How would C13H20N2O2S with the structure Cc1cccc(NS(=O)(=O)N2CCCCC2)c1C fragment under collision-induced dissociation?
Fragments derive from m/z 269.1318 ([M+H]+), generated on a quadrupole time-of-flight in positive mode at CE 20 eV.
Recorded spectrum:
abundant [over 30%]: [120.081 [C8H10N+]]
less abundant [5 to 30%]: [84.081 [C5H10N+]	205.171]
low abundance [up to 5%]: [122.095 [C8H12N+]	190.147	269.133 [C13H21N2O2S+]]
